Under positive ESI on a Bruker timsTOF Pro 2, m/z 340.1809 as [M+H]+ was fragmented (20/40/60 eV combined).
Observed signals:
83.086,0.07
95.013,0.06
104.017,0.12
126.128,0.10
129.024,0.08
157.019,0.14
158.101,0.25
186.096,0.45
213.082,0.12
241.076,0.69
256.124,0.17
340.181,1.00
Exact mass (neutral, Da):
339.1729
Which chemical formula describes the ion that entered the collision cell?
C15H26N5O2S+
Q: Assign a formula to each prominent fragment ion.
256.124 C10H18N5OS+; 241.076 C9H13N4O2S+; 186.096 C9H16NOS+; 158.101 C8H16NS+; 157.019 C4H5N4OS+
Identify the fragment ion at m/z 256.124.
C10H18N5OS+
Precursor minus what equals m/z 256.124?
C5H8O
Formula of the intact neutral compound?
C15H25N5O2S
Unsaturation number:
6
Key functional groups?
amide; thioether
Putative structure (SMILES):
c1(SC(C)C(=O)NC2CCCCC2)nnnn1C1CCOCC1
